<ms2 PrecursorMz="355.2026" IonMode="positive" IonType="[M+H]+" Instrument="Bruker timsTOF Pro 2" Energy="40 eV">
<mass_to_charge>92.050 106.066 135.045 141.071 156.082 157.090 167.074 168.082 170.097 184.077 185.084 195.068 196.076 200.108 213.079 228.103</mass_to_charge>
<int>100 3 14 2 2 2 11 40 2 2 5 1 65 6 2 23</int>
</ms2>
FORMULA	C21H26N2O3
NAME	4-[(2-methoxy-4-{[3-(oxolan-3-yl)azetidin-1-yl]methyl}phenoxy)methyl]pyridine
SMILES	COc1cc(CN2CC(C3CCOC3)C2)ccc1OCc1ccncc1
